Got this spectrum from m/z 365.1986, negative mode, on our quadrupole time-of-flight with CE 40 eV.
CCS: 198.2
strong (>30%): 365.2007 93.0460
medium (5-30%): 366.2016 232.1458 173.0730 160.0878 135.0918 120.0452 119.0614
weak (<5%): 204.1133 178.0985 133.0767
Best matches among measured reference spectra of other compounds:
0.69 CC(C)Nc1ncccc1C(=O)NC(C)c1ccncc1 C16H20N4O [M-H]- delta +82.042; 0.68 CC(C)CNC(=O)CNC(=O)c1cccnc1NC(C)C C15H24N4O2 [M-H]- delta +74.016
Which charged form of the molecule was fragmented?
[M-H]-
Formula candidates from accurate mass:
C12H28FN8O2P (+0.5 ppm), C21H26N4O2 (+0.8 ppm), C11H24F2N10O2 (+1.9 ppm), C21H34OS2 (+2.1 ppm), C18H30N4O2S (-8.4 ppm); 40 CHNOPSFCl formulas within 10 ppm
Which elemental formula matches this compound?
C21H26N4O2
Which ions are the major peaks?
232.1458 C13H18N3O-, 178.0985 C9H12N3O-, 173.0730 C10H9N2O-, 160.0878 C9H10N3-, 135.0918 C8H11N2-, 120.0452 C7H6NO-, 119.0614 C7H7N2-, 93.0460 C5H5N2-
Compound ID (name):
N-(1-benzoylpiperidin-4-yl)-2-[(propan-2-yl)amino]pyridine-3-carboxamide
Structure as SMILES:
CC(C)Nc1ncccc1C(=O)NC1CCN(C(=O)c2ccccc2)CC1
